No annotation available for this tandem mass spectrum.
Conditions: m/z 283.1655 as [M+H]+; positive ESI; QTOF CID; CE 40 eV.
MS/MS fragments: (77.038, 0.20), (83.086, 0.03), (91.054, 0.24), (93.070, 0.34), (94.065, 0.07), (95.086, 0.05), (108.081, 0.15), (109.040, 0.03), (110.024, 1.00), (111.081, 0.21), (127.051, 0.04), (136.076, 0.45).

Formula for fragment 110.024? C5H4NO2+. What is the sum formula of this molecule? C14H22N2O4. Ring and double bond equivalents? 5. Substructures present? amide, alcohol. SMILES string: CCOC1CC(CO)(NC(=O)c2cc(C)on2)C1(C)C. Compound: N-[3-ethoxy-1-(hydroxymethyl)-2,2-dimethylcyclobutyl]-5-methyl-1,2-oxazole-3-carboxamide.
